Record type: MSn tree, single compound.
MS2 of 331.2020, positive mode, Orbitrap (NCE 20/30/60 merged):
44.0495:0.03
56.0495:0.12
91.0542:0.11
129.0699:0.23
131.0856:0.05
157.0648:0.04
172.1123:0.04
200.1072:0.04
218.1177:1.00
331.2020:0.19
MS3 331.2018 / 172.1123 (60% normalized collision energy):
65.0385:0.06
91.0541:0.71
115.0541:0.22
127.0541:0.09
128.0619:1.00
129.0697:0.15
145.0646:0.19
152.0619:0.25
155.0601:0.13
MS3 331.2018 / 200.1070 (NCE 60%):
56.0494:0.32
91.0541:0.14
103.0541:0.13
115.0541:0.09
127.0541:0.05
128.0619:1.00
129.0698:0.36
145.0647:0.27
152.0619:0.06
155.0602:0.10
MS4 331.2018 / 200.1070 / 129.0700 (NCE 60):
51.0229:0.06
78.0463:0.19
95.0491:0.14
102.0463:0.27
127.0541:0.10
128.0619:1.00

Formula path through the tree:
C19H27N2O3+, minus C7H13NO3 gives C12H14N+
C19H27N2O3+, minus C6H13NO2 gives C13H14NO+, minus C3H5NO gives C10H9+
1. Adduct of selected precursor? [M+H]+
2. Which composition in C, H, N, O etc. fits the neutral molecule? C19H26N2O3
3. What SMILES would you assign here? CC(C(=O)NC1CCCC1)N1CC(C(=O)O)C(c2ccccc2)C1
